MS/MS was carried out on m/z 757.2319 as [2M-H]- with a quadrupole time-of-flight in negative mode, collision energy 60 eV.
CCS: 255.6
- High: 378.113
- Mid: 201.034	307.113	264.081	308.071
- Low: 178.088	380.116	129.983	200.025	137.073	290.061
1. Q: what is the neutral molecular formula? C17H21N3O5S
2. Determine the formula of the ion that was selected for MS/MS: C34H41N6O10S2-
3. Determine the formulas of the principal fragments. 378.113 C17H20N3O5S-; 264.081 C12H14N3O2S-; 201.034 C7H9N2O3S-
4. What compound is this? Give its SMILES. OC(=O)CCc1cccc(N(C)S(=O)(=O)c2cnn(C3CCOC3)c2)c1
